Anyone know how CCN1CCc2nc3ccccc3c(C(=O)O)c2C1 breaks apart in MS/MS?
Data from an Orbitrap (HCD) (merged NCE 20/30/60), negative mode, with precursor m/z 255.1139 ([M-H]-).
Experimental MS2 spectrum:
m/z	rel_int	assignment
154.066	31.8	C11H8N-
156.081	13.9	C11H10N-
170.061	12.8	C11H8NO-
181.077	8.3	C12H9N2-
183.092	46.7	C12H11N2-
186.055	7.5	C11H8NO2-
197.108	26.3	C13H13N2-
211.051	7.3	C12H7N2O2-
211.124	25.3	C14H15N2-
225.103	100.0	C14H13N2O-
255.114	21.3	C15H15N2O2-
